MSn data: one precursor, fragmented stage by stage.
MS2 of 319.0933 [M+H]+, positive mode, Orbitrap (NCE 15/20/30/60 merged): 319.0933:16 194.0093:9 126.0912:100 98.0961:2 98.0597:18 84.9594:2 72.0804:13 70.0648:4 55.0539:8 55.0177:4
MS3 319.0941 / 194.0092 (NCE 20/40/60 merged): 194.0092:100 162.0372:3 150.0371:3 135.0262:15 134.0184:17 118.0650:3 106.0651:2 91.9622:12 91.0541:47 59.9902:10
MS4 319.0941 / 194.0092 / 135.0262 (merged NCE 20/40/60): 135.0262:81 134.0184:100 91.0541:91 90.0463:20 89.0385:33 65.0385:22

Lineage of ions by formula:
C16H19N2OS2+, minus C7H11NO gives C9H8NS2+, minus CHNS gives C8H7S+
formula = C16H18N2OS2
smiles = O=C(CCSc1nc(-c2ccccc2)cs1)N1CCCC1
name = 3-oxo-3-(1-pyrrolidinyl)propyl 4-phenyl-1,3-thiazol-2-yl sulfide
